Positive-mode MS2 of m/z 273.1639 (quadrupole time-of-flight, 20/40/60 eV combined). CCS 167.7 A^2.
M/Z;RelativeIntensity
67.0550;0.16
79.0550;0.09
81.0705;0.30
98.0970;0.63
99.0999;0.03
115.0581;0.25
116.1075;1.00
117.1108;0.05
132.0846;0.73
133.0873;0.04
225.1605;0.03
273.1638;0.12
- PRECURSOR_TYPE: [M+H]+
- Identify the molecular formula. C13H24N2O2S
- Candidate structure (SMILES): CSC1CCC(NC(=O)NC2CCCCC2O)C1
- Substance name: 1-(2-hydroxycyclohexyl)-3-[3-(methylsulfanyl)cyclopentyl]urea
